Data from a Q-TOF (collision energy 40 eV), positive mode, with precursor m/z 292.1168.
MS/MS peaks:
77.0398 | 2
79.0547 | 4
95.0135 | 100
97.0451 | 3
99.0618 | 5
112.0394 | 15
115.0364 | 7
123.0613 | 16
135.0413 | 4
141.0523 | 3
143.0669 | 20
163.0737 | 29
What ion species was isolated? [M+H]+
Which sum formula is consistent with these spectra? C13H16F3NO3
Compound: N-{[1-hydroxy-3-(trifluoromethyl)cyclohexyl]methyl}furan-2-carboxamide
Candidate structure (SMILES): C1CC(C(F)(F)F)CC(O)(CNC(=O)c2ccco2)C1
